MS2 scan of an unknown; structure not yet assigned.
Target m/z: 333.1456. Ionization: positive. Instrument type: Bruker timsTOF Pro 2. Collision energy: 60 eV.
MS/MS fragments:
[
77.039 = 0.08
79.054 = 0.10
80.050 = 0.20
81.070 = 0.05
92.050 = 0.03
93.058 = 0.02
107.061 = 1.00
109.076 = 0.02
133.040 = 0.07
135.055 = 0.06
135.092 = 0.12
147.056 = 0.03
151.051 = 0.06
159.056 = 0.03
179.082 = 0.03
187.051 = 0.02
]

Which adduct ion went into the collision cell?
[M+H]+
Neutral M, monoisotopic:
332.1372
Parent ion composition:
C17H21N2O5+
Write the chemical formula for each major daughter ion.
151.051 C7H7N2O2+; 135.092 C8H11N2+; 135.055 C7H7N2O+; 133.040 C7H5N2O+; 107.061 C6H7N2+; 80.050 C5H6N+; 79.054 C6H7+; 77.039 C6H5+
What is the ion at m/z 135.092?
C8H11N2+
If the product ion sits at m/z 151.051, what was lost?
C10H14O3
Anything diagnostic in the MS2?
77.039 = phenyl
Molecular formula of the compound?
C17H20N2O5
Sum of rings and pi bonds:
9
Substructure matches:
carboxylic acid; amide; carbamate; benzene ring
Output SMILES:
CCOC(=O)Nc1ccc(NC(=O)C2CC=CCC2C(=O)O)cc1
